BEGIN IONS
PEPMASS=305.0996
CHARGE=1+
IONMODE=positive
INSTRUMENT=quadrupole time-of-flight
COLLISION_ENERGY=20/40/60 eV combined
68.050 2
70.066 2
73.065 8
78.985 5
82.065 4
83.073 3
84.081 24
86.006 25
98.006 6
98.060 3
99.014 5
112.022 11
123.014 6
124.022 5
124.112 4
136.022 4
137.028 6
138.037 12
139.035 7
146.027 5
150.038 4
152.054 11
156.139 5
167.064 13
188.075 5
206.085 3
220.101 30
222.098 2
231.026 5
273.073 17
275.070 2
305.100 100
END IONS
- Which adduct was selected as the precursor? [M+H]+
- Suggest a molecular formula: C12H20N2O3S2
- Parent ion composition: C12H21N2O3S2+
- Peak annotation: 273.073 C11H17N2O2S2+, 220.101 C9H18NO3S+, 167.064 C8H11N2S+, 152.054 C8H10NS+, 138.037 C7H8NS+, 112.022 C5H6NS+, 86.006 C3H4NS+, 84.081 C5H10N+
- Hallmark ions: 84.081 = tetrahydropyridinium (piperidine type)
- Which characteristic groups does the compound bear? methoxy, sulfonamide, piperidine, thiazole
- Molecular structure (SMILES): C1CCCC(c2nccs2)N1S(=O)(=O)CC(C)OC
- Common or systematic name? 1-(2-methoxypropanesulfonyl)-2-(1,3-thiazol-2-yl)piperidine
